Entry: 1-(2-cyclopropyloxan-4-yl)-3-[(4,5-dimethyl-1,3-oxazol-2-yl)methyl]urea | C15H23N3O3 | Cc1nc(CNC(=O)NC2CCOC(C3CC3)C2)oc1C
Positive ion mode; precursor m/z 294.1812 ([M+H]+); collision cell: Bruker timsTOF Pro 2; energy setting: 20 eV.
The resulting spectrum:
Major (above 30% of base peak): [79.055 107.086 110.061 127.088 153.067]
Moderate (5-30%): [74.061 81.070 91.055 125.097 170.093 226.118 294.182]
Ion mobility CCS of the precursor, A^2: 178.1
